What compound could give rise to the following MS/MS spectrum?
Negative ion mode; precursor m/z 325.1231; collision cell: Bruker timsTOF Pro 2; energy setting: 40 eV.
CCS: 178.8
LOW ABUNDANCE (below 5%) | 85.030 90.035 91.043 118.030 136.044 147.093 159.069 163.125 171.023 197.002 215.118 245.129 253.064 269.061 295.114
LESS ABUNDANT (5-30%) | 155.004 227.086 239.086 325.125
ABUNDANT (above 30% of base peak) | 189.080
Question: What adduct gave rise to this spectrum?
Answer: [M-H]-
Question: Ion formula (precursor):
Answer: C15H21N2O4S-
Question: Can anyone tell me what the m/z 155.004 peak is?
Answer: C6H5NO2S-
Question: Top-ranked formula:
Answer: C15H22N2O4S
Question: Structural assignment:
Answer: CC(C)(C)NS(=O)(=O)c1cccc(NC(=O)C2CCOC2)c1
Question: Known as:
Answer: N-[3-(tert-butylsulfamoyl)phenyl]oxolane-3-carboxamide
